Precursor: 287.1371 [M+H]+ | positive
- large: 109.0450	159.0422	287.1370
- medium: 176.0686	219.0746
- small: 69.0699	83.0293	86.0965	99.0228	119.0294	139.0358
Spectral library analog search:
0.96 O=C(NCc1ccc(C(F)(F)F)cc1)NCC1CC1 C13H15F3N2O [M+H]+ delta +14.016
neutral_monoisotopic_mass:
286.1293
Possible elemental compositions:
C16H21ClF2 (-0.6 ppm), C14H17F3N2O (+1.8 ppm), C13H22ClF3O (-4.6 ppm), C8H20ClFN6O2 (-7.7 ppm); 29 CHNOPSFCl formulas within 10 ppm
Which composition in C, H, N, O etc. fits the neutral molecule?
C14H17F3N2O
Write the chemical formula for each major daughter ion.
219.0746 C9H10F3N2O+; 159.0422 C8H6F3+; 109.0450 C7H6F+
Can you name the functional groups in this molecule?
urea, benzene ring, trifluoromethyl
Structure, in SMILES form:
O=C(NCc1ccc(C(F)(F)F)cc1)NC1CCCC1
Best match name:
3-cyclopentyl-1-{[4-(trifluoromethyl)phenyl]methyl}urea
MS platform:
Bruker timsTOF Pro 2
Energy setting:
stepped 20/40/60 eV
CCS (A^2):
164.8
